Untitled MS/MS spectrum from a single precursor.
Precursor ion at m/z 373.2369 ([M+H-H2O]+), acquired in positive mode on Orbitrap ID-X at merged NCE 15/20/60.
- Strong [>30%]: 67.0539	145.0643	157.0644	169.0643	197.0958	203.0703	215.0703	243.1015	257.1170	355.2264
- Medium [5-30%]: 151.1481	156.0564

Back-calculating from [M+H-H2O]+, 373.2369 + 17.0033 yields a neutral mass of 390.2402 Da.
How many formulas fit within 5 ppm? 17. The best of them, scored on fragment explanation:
C21H36F2O2S -0.6 ppm, 66%
C18H35ClN4O3 +1.1 ppm, 66%
C23H34O5 -1.1 ppm, 100%
Fragment-based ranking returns C23H34O5; error = -1.1 ppm, RDBE = 7.
Interpreting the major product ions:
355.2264 C23H31O3+, loss of water (H2O)
243.1015 C15H15O3+, loss of C8H18O
203.0703 C12H11O3+, loss of C11H22O
145.0643 C10H9O+, loss of C13H24O3
67.0539 C5H7+, loss of C18H26O4
Possible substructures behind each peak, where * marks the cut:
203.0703 *C1Cc2cccc(OCC(=O)O)c2CC1*
Matched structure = Treprostinil, C23H34O5, CCCCCC(O)CCC1C(O)CC2Cc3c(cccc3OCC(=O)O)CC21
Class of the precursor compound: Benzenoids > Benzene and substituted derivatives > Phenoxyacetic acid derivatives
